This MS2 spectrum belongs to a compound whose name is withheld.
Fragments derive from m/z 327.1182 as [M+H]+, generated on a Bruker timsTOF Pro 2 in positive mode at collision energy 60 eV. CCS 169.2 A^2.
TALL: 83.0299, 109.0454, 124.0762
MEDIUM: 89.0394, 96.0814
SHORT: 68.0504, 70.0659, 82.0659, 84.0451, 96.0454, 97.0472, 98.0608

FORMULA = C15H19FN2O3S
GROUPS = lactam, sulfonamide, benzene ring, aryl fluoride
SMILES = C=CCN1CCC(N(C)S(=O)(=O)c2ccc(F)cc2C)C1=O
